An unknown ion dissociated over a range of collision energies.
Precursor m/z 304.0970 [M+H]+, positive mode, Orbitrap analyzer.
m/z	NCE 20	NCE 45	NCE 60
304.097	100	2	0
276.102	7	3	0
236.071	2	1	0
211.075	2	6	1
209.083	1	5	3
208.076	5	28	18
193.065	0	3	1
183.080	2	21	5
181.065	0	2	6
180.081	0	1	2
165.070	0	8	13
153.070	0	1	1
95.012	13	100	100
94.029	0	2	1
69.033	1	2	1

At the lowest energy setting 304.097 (C19H14NO3+) is the base peak; at the highest, 95.012 (C5H3O2+) is.
Assign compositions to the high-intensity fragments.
208.076 C14H10NO+, 165.070 C13H9+, 95.012 C5H3O2+
Formula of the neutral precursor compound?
C19H13NO3
Predicted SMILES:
O=C(Nc1ccc(-c2cc3ccccc3o2)cc1)c1ccco1
